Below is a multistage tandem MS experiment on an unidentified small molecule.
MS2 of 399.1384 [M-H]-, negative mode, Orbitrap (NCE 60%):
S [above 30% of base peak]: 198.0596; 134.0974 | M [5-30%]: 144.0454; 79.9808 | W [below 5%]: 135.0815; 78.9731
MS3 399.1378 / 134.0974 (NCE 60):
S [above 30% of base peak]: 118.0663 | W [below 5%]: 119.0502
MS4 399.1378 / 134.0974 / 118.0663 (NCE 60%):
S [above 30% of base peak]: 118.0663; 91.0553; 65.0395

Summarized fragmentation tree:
C21H23N2O4S-, minus C12H11NO4S gives C9H12N-, minus CH4 gives C8H8N-
1. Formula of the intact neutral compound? C21H24N2O4S
2. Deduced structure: CC(C)c1cccc(S(=O)(=O)NC(=O)CCC2Cc3ccccc3NC2=O)c1
